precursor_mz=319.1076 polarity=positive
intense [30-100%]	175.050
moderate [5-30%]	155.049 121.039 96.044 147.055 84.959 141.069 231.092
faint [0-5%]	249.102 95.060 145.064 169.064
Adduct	[M+H]+
Formula	C19H14N2O3
Fragments	249.102 C16H13N2O+, 231.092 C16H11N2+, 175.050 C9H7N2O2+, 155.049 C11H7O+, 147.055 C8H7N2O+, 141.069 C11H9+, 121.039 C6H5N2O+, 95.060 C5H7N2+
Smiles	O=C1CC2c3ccccc3C1C1C(=O)N(c3cccnc3)C(=O)C21
Instrument	Orbitrap ID-X
Collision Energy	NCE 60
